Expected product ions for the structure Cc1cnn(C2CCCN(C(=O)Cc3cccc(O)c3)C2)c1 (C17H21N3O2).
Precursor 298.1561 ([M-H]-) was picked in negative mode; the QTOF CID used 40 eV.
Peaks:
Strong (> 30 %): m/z 81.046 [C4H5N2-], 133.030 [C8H5O2-]
Medium (5–30 %): m/z 107.050 [C7H7O-], 106.043, 216.104 [C13H14NO2-], 164.119 [C9H14N3-], 298.156 [C17H20N3O2-]
Weak (≤ 5 %): m/z 174.092 [C11H12NO-]
CCS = 169.8
